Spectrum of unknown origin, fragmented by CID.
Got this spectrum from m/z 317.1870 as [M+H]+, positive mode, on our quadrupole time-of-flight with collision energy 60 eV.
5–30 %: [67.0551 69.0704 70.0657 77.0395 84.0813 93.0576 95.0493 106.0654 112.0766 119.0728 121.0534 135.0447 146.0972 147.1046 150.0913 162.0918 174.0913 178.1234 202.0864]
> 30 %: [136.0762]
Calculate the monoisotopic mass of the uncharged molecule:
316.1787
Parent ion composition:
C18H25N2O3+
Identify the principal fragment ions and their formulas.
136.0762 C8H10NO+; 84.0813 C5H10N+; 67.0551 C5H7+
Ion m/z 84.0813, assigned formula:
C5H10N+
For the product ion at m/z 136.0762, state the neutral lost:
C10H15NO2
Write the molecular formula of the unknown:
C18H24N2O3
Calculate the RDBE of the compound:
8
Functional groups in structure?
amide; lactam; methoxy; benzene ring
Annotation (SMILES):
COc1ccc2c(c1)CCCCN2C(=O)C1CCCCC(=O)N1
